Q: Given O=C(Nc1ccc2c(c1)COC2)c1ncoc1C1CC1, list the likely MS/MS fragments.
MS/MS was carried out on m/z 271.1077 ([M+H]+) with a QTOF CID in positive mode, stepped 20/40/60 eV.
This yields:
69.034 4
80.050 13
108.045 36
134.060 2
136.040 100
227.119 4
271.108 9
Ion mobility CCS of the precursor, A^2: 164.8
